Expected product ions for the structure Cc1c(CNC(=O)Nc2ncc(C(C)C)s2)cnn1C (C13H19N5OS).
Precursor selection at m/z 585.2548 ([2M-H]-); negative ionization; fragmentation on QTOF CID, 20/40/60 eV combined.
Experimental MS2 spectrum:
m/e: 97.995 99.003 141.049 292.124
I(rel): 51 38 429 999
ann: [C3H2N2S-] [C3H3N2S-] [C6H9N2S-] [C13H18N5OS-]
